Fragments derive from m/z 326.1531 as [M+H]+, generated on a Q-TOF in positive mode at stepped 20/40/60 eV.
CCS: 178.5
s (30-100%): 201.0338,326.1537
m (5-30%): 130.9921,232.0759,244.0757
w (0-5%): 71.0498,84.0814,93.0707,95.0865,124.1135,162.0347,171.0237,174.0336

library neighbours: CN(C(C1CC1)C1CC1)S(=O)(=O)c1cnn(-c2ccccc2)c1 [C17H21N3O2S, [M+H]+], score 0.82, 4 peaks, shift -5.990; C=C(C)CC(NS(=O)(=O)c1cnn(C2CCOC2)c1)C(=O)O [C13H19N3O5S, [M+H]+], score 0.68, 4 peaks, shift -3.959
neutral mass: 325.1460
candidate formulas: C15H23N3O3S (-0.6 ppm), C14H25ClFNO4 (+0.6 ppm), C11H19N9OS (+7.7 ppm); 38 CHNOPSFCl formulas within 10 ppm
formula: C15H23N3O3S
smiles: c1(S(=O)(=O)N(C)C(C2CC2)C2CC2)cnn(C2CCOC2)c1
name: N-(dicyclopropylmethyl)-N-methyl-1-(oxolan-3-yl)-1H-pyrazole-4-sulfonamide
